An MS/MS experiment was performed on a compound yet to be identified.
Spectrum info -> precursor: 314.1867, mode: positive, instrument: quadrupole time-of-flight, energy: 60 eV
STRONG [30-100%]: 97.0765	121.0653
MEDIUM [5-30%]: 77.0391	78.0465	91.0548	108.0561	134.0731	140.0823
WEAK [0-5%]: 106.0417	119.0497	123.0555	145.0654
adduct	[M+H]+
fragments	140.0823 C6H10N3O+, 134.0731 C7H8N3+, 121.0653 C8H9O+, 108.0561 C5H6N3+, 97.0765 C5H9N2+, 91.0548 C7H7+, 78.0465 C6H6+, 77.0391 C6H5+
formula	C18H23N3O2
smiles	c1cc(C(NC(=O)c2cnc(C)n2C)C2CCC2)ccc1OC
